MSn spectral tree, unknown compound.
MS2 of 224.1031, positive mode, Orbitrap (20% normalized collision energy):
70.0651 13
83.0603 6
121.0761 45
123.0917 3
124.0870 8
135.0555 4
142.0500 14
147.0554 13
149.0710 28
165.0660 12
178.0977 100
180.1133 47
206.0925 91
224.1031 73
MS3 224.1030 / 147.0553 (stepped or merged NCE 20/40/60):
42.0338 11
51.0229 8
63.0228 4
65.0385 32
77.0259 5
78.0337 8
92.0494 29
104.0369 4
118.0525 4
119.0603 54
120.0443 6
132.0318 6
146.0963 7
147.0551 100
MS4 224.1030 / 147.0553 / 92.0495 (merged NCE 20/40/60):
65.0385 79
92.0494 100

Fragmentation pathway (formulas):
C10H14N3O3+, minus C2H7NO2 gives C8H7N2O+, minus C2HNO gives C6H6N+
{"adduct": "[M+H]+", "formula": "C10H13N3O3", "smiles": "CN1C(=O)CC(C(=O)O)C1c1cnn(C)c1"}
